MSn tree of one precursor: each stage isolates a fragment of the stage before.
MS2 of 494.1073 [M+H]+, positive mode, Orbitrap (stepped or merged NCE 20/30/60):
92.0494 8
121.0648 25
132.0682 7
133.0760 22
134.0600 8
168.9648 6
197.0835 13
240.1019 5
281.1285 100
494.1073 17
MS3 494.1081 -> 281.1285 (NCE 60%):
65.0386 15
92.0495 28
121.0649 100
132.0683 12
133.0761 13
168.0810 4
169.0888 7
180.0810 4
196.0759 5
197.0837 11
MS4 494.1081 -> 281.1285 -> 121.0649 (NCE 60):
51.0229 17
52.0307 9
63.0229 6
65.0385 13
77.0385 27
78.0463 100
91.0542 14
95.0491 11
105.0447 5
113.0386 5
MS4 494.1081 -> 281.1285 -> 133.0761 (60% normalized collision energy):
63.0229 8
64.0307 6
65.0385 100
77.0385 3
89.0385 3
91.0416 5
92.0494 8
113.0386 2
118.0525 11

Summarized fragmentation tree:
C25H25BrN3O3+ -(C8H8BrNO)-> C17H17N2O2+ -(C9H8N2O)-> C8H9O+
C25H25BrN3O3+ -(C8H8BrNO)-> C17H17N2O2+ -(C9H8O2)-> C8H9N2+
Question: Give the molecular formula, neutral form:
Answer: C25H24BrN3O3
Question: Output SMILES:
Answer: COc1ccc(CC(=O)Nc2ccc(C(C)=NNC(=O)Cc3ccc(Br)cc3)cc2)cc1
